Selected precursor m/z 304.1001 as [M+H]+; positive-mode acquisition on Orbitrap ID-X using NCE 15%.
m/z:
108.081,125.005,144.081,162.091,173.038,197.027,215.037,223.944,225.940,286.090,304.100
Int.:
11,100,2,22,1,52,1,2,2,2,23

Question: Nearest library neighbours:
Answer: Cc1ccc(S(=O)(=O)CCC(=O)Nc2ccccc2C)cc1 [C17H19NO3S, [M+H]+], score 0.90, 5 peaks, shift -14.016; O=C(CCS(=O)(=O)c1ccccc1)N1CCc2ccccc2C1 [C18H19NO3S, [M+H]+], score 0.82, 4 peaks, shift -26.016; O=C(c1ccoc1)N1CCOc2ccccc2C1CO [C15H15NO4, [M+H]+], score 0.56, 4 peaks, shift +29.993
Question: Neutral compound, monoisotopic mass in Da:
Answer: 303.0929
Question: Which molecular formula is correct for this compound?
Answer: C16H17NO3S
Question: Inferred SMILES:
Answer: Cc1ccccc1NC(=O)CCS(=O)(=O)c1ccccc1
